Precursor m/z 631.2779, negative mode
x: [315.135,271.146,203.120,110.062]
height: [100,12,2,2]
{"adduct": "[2M-H]-", "formula": "C17H20N2O4", "fragments": "315.135 C17H19N2O4-; 271.146 C16H19N2O2-", "smiles": "O=C(O)c1cccc(C(=O)N2CCCN(C(=O)C3CC3)CC2)c1", "instrument": "Bruker timsTOF Pro 2", "collision_energy": "40 eV", "ccs": "250.1"}
